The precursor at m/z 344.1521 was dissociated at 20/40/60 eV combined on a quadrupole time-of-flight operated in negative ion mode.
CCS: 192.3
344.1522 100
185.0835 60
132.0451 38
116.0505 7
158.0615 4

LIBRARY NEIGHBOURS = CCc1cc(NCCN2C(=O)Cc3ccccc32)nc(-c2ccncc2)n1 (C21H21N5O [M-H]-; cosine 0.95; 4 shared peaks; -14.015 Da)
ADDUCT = [M-H]-
FORMULA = C20H19N5O
SMILES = n1c(NCCN2C(=O)Cc3ccccc32)cc(C)nc1-c1ccncc1
